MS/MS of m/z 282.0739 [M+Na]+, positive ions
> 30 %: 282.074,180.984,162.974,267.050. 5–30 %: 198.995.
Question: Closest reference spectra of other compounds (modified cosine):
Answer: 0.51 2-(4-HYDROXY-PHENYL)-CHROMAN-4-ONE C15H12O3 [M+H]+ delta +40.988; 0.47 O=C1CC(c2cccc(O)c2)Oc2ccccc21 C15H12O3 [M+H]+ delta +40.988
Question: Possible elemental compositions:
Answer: C14H13NO4 (+0.9 ppm), C12H15F2NOS (+1.7 ppm), C7H13N7O2S (-1.8 ppm), C7H19ClN3O3P (-2.2 ppm), C9H14ClN5O2 (+4.2 ppm); 12 CHNOPSFCl formulas within 5 ppm
Question: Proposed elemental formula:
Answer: C14H13NO4
Question: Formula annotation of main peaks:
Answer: 267.050 C13H10NNaO4+
Question: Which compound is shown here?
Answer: Skimmianine
Question: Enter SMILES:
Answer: COc1ccc2c(OC)c3ccoc3nc2c1OC
Question: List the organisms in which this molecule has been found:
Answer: Ruta graveolens, Haplophyllum acutifolium, among others
Question: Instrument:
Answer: Orbitrap ID-X
Question: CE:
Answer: NCE 20%
